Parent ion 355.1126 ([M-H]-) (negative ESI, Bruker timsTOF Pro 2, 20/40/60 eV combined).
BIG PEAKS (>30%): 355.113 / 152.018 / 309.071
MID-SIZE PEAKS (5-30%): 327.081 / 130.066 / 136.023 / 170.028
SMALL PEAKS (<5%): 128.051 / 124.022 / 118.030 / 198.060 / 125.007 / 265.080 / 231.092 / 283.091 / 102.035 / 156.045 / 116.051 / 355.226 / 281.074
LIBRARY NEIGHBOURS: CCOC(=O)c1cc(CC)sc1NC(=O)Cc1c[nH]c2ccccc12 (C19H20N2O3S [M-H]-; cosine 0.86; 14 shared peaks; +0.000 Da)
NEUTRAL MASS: 356.1195
CANDIDATE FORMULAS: C19H20N2O3S (+1.2 ppm), C14H15F3N6O2 (-2.8 ppm), C11H24N4O5S2 (+3.0 ppm), C15H19F2N4O2P (-4.2 ppm), C15H22ClN4O2P (+8.4 ppm); 99 CHNOPSFCl formulas within 10 ppm
FORMULA: C19H20N2O3S
PRECURSOR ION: C19H19N2O3S-
NEUTRAL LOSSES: C2H4 (ethylene) to 327.081, C2H6O (ethanol) to 309.071
SMILES: c1cccc2c(CC(=O)Nc3sc(C)c(C)c3C(=O)OCC)c[nH]c12
